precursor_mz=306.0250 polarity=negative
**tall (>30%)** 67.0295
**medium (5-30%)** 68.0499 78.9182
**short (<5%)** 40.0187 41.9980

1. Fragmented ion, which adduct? [M-H]-
2. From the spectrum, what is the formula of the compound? C13H14BrN3O
3. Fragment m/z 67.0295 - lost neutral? C10H10BrNO
4. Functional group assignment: amide, benzene ring, pyrazole, aryl bromide
5. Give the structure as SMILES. CCn1nccc1C(=O)Nc1ccc(Br)c(C)c1
6. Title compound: N-(4-bromo-3-methylphenyl)-1-ethyl-1H-pyrazole-5-carboxamide
7. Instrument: Orbitrap ID-X
8. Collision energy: NCE 60%
